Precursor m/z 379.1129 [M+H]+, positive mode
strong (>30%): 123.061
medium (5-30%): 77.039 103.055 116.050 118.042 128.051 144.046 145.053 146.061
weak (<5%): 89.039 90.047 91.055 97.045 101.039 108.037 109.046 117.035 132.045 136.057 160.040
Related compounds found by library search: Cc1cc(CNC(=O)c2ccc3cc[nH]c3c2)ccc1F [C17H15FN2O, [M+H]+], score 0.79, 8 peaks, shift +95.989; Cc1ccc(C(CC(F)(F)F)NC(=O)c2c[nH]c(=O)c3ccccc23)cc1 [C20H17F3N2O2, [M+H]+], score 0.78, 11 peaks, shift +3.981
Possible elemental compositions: C18H19FN2O4S (+1.8 ppm), C17H18N2O8 (-1.8 ppm), C23H19FO2S (-8.9 ppm), C21H21ClF2S (+9.4 ppm); 153 CHNOPSFCl formulas within 10 ppm
Deduce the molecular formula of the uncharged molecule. C18H19FN2O4S
Product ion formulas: 136.057 C8H7FN+, 123.061 C8H8F+, 109.046 C7H6F+
Resolved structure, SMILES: COCc1cc(CNS(=O)(=O)c2ccc3c(c2)C(=O)NCC3)ccc1F
Instrument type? Bruker timsTOF Pro 2
Energy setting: 60 eV
CCS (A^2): 174.3
